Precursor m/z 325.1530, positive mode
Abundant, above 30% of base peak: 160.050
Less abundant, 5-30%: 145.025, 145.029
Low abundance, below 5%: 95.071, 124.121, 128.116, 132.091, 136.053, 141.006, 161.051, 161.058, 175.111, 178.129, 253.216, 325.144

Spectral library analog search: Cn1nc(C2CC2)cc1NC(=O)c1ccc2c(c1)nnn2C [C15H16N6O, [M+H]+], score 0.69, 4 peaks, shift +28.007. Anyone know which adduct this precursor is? [M+Na]+. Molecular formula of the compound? C17H22N2O3. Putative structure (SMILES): COc1cc(C)ccc1OCc1noc(C2CCCCC2)n1. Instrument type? Bruker timsTOF Pro 2. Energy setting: 40 eV. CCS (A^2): 187.2.
